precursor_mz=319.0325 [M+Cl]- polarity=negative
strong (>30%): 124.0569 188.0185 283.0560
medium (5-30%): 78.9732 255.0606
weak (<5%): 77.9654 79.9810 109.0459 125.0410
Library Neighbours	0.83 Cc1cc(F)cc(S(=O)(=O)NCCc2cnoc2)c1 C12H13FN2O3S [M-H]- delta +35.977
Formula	C12H13FN2O3S
Fragments	283.0560 C12H12FN2O3S-; 255.0606 C11H12FN2O2S-; 188.0185 C7H7FNO2S-
Smiles	Cc1c(F)cccc1S(=O)(=O)NCCc1cnoc1
Instrument	Orbitrap ID-X
Collision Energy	NCE 15/20/60 merged
